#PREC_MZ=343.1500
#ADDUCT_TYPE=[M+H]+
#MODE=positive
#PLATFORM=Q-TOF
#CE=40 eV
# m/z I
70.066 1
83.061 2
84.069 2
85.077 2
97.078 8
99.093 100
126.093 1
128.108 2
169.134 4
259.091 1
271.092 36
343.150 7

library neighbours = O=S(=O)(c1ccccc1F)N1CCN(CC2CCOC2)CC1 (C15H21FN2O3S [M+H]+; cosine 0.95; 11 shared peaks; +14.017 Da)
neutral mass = 342.1413
formula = C16H23FN2O3S
smiles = Cc1cc(F)cc(S(=O)(=O)N2CCN(CC3CCOC3)CC2)c1
